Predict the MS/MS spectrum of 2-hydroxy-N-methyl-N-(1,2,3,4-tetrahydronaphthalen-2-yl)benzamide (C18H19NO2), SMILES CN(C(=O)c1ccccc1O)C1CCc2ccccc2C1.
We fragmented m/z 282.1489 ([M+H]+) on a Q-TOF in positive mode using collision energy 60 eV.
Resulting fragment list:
- >30%: 91.054
- 5-30%: 65.038,93.034,115.054,116.062,121.029,128.062,129.070,131.086
- <5%: 77.038,103.054,127.054
